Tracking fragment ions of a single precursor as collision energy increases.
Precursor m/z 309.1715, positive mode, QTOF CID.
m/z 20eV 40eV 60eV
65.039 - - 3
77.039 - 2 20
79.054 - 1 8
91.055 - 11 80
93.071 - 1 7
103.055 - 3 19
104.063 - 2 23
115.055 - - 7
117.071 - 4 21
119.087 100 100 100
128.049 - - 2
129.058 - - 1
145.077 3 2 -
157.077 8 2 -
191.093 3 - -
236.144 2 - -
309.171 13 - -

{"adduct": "[M+H]+", "fragments": "119.087 C9H11+; 117.071 C9H9+; 104.063 C8H8+; 103.055 C8H7+; 91.055 C7H7+; 77.039 C6H5+", "formula": "C18H20N4O", "smiles": "Cc1ccc(CNc2ccc(-n3cc(CO)nn3)cc2)c(C)c1", "name": "[1-(4-{[(2,4-dimethylphenyl)methyl]amino}phenyl)-1H-1,2,3-triazol-4-yl]methanol"}
